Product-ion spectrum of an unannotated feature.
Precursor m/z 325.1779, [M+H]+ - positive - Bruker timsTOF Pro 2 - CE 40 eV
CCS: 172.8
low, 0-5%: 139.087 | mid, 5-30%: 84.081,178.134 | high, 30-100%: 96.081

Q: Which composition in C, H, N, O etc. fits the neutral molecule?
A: C17H20N6O
Q: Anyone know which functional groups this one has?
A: tertiary amine; pyridine; pyrrolidine; pyrazole
Q: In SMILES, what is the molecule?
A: Cc1cnn(CC2CCCN2Cc2nc(-c3ccccn3)no2)c1
